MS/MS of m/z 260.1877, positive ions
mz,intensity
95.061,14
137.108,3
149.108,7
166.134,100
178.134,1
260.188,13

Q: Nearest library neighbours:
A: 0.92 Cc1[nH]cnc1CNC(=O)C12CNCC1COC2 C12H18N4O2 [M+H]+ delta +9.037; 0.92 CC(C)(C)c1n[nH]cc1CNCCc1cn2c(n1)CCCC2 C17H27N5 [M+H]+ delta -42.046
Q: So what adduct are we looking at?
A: [M+H]+
Q: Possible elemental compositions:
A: C11H22FN5O (-1.6 ppm), C14H21N5 (+2.8 ppm), C13H26ClN3 (-4.3 ppm), C13H25NO4 (+8.0 ppm)
Q: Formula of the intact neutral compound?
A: C14H21N5
Q: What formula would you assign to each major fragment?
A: 166.134 C9H16N3+, 149.108 C9H13N2+, 95.061 C5H7N2+
Q: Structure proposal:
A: Cc1n[nH]cc1CNCCc1cn2c(n1)CCCC2
Q: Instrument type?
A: Bruker timsTOF Pro 2
Q: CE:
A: 20 eV
